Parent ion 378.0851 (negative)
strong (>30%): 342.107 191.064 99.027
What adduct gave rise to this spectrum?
[M+Cl]-
Molecular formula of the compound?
C18H18FN3OS
Neutral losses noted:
ClH (hydrogen chloride) to 342.107
Functional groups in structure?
amide; benzene ring; thiazole; aryl fluoride
Any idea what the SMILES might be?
Cc1ccc(NC(=O)c2sc(-n3cccc3)nc2C(C)C)cc1F
Q: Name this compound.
N-(3-FLUORO-4-METHYLPHENYL)-4-(PROPAN-2-YL)-2-(1H-PYRROL-1-YL)-1,3-THIAZOLE-5-CARBOXAMIDE
Instrument:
Orbitrap ID-X
Collision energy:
30% (normalized)
